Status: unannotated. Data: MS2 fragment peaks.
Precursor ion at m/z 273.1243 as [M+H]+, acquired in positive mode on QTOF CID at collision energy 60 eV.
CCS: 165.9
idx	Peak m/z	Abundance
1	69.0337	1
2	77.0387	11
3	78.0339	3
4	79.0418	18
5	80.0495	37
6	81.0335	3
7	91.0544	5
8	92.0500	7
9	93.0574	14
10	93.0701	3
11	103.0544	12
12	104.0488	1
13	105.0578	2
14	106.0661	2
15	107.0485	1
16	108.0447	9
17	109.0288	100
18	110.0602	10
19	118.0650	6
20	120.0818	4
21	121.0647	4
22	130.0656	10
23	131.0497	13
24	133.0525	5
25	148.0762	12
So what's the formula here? C15H16N2O3. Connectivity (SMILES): Cc1occc1C(=O)NC1CCOC1c1cccnc1. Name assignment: 2-methyl-N-[(2R,3S)-2-(pyridin-3-yl)oxolan-3-yl]furan-3-carboxamide.
